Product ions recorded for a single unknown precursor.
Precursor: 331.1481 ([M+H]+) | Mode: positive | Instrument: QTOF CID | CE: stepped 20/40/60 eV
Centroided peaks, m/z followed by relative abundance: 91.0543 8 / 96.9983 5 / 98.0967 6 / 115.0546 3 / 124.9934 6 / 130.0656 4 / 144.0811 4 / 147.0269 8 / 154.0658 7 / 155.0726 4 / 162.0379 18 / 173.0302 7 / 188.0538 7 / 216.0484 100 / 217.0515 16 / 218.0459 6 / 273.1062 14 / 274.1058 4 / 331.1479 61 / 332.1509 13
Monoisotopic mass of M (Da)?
330.1402
Precursor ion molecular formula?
C18H23N2O2S+
What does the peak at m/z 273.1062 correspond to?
C15H17N2OS+
Predicted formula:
C18H22N2O2S
From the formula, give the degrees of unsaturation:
9
Please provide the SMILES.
CC1CN(C(=O)c2csc(CCc3ccccc3)n2)C(C)CO1
What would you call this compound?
2,5-dimethyl-4-[2-(2-phenylethyl)-1,3-thiazole-4-carbonyl]morpholine
